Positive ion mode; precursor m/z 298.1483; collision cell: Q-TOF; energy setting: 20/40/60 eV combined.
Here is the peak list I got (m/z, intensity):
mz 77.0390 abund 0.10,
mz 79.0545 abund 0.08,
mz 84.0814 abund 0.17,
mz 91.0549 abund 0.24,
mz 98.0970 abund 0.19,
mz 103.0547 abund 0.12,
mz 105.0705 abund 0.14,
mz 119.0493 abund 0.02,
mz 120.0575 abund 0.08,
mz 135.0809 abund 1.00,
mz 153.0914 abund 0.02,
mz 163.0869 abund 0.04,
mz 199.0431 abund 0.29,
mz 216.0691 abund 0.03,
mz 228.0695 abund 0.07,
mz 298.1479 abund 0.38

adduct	[M+H]+
neutral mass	297.1399
precursor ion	C15H24NO3S+
fragments	199.0431 C9H11O3S+; 135.0809 C9H11O+; 105.0705 C8H9+; 103.0547 C8H7+; 98.0970 C6H12N+; 91.0549 C7H7+; 84.0814 C5H10N+; 77.0390 C6H5+
formula	C15H23NO3S
rdbe	5
smiles	COc1cc(S(=O)(=O)N2CCCCC2C)c(C)cc1C
